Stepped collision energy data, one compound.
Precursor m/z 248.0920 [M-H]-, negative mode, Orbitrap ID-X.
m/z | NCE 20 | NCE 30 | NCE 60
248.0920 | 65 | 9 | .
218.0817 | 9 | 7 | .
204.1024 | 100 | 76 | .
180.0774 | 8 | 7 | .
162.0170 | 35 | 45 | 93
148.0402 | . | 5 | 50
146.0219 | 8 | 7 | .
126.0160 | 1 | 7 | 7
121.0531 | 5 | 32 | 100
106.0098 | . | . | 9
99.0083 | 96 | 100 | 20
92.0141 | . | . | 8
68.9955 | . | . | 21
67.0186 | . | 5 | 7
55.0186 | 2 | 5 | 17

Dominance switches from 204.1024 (C12H14NO2-) to 121.0531 (C7H7NO-) across the collision energy range.
FORMULA	C13H15NO4
SMILES	COc1ccc(C)cc1N1CC(C(=O)O)CC1=O
NAME	1-(2-methoxy-5-methylphenyl)-5-oxopyrrolidine-3-carboxylic acid
